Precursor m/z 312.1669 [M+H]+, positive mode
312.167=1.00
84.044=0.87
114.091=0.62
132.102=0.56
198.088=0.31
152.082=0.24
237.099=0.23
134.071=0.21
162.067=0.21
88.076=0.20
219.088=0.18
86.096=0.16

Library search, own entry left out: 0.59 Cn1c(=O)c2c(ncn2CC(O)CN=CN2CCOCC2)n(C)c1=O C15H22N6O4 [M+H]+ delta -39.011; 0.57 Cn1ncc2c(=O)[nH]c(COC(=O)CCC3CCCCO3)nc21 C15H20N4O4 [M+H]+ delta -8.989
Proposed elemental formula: C13H21N5O4
Exercise: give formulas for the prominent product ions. 132.102 C6H14NO2+; 114.091 C6H12NO+; 84.044 C4H6NO+
Write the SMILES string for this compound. CN(CCO)CC(O)Cn1cnc2c1c(=O)n(C)c(=O)n2C
Name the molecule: Xanthinol
Instrument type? Orbitrap ID-X
Collision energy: merged NCE 20/30/45/60
